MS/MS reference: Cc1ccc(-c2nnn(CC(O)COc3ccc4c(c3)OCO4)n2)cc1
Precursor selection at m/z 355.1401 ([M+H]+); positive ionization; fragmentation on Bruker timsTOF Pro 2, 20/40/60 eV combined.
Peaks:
[91.0553, 42]
[104.0629, 18]
[118.0660, 70]
[119.0510, 70]
[133.0772, 21]
[137.0243, 36]
[147.0450, 74]
[161.0830, 90]
[177.0554, 100]
[217.1093, 57]
[327.1347, 17]
[355.1412, 97]
